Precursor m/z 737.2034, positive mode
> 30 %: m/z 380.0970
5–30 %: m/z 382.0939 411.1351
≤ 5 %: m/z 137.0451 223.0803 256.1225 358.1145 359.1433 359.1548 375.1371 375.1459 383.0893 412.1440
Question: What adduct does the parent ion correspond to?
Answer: [2M+Na]+
Question: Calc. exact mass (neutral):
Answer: 357.1069
Question: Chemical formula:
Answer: C16H23NO4S2
Question: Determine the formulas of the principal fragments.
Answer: 380.0970 C16H23NNaO4S2+
Question: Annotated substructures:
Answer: sulfone, sulfonamide, benzene ring
Question: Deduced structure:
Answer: O=S1(=O)CCC(NS(=O)(=O)c2ccc(C3CCCCC3)cc2)C1
Question: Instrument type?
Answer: Bruker timsTOF Pro 2
Question: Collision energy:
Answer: 20/40/60 eV combined
Question: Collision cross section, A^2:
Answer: 282.9
